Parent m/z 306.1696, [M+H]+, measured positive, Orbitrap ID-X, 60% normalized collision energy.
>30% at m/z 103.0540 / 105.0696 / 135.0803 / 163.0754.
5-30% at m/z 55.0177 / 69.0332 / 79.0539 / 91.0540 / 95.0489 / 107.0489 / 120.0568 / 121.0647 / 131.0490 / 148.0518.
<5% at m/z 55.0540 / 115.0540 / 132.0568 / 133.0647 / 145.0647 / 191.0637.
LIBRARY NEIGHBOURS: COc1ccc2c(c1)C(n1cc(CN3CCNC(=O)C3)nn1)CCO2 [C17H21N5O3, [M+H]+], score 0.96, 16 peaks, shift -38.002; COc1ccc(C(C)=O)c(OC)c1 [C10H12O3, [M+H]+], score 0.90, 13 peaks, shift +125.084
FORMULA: C17H23NO4
FRAGMENTS: 135.0803 C9H11O+; 105.0696 C8H9+; 103.0540 C8H7+
DIAGNOSTIC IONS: 91.0540 = benzyl/tropylium
GROUPS: amide, methoxy, benzene ring
SMILES: CCC1OCCC1C(=O)NC1CCOc2ccc(OC)cc21
NAME: (2RS,3SR)-2-ethyl-N-[(4S)-6-methoxy-3,4-dihydro-2H-1-benzopyran-4-yl]oxolane-3-carboxamide
